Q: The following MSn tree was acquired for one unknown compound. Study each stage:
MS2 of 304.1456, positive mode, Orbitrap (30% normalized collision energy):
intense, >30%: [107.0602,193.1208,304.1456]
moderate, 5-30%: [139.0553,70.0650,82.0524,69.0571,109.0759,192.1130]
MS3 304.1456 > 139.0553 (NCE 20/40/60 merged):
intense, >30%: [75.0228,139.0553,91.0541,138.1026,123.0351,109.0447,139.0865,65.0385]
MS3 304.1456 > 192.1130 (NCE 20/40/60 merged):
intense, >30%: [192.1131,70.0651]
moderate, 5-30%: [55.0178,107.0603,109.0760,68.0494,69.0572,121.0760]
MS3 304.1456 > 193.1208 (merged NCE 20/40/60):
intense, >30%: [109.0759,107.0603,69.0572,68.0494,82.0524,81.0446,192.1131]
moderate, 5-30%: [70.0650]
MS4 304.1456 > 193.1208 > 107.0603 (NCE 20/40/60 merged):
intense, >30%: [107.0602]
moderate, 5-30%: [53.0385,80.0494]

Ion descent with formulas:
C16H19FN3O2+ -(C8H11N3O)-> C8H8FO+
C16H19FN3O2+ -(C6H5FO)-> C10H14N3O+
C16H19FN3O2+ -(C6H4FO)-> C10H15N3O+ -(C4H8NO)-> C6H7N2+
adduct	[M+H]+
formula	C16H18FN3O2
smiles	C(C)(Oc1ccccc1F)C(=O)N1CC(Cn2ccnc2)C1
